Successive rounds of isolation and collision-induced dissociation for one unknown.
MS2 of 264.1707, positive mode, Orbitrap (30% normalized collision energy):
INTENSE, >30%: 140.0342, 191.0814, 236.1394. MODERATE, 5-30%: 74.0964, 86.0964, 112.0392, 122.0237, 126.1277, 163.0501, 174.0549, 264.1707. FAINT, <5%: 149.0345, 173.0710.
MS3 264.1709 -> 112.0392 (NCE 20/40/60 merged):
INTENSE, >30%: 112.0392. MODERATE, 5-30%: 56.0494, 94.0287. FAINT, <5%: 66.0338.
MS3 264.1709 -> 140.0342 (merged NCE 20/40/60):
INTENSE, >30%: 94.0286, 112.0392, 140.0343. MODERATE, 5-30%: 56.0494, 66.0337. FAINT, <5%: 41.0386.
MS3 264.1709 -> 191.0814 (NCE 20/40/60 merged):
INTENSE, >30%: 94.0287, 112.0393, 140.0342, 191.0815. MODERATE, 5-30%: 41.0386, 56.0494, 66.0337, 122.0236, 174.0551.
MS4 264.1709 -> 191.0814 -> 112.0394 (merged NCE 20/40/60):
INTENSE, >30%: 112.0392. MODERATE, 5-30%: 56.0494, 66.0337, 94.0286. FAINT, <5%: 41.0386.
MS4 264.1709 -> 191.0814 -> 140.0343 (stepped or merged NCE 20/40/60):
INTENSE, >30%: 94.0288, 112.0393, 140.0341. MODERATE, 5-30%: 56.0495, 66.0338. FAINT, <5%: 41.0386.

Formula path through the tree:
C14H22N3O2+ -(C4H11N)-> C10H11N2O2+
- Determine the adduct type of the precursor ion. [M+H]+
- Formula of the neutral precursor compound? C14H21N3O2
- What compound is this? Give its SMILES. CCN(CC)C1CCN(C(=O)c2cccc(=O)[nH]2)C1
